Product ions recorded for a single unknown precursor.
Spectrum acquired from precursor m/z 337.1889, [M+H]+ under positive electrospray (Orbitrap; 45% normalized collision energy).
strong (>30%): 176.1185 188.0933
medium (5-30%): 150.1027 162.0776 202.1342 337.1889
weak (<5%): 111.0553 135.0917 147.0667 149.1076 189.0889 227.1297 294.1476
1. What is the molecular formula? C17H20N8
2. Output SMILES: Cc1nc2c(c(N3CCN(c4ncnc5nc[nH]c45)CC3)n1)CCC2
3. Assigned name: 6-(4-{2-methyl-5H,6H,7H-cyclopenta[d]pyrimidin-4-yl}piperazin-1-yl)-9H-purine
